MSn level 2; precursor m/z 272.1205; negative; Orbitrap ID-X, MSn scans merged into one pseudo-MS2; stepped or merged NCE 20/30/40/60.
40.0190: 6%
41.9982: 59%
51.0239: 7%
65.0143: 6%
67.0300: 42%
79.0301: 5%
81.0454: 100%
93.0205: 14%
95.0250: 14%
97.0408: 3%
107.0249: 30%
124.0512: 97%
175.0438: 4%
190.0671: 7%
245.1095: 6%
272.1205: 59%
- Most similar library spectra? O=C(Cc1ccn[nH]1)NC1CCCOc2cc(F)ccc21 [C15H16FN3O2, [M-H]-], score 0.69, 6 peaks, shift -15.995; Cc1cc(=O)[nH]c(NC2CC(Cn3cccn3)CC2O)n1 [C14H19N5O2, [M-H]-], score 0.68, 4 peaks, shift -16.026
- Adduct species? [M-H]-
- If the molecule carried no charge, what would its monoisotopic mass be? 273.1277
- Formula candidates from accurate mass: C15H16FN3O (+0.1 ppm), C7H18ClF2N7 (-0.9 ppm), C17H20ClN (-2.4 ppm), C12H17F2N3O2 (-4.1 ppm), C18H15N3 (+4.3 ppm); 7 CHNOPSFCl formulas within 5 ppm
- Formula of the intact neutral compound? C15H16FN3O
- Diagnostic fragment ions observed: 41.9982 = cyanate
- Inferred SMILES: CC1(c2ccc(F)cc2)CC1NC(=O)Cc1ccn[nH]1
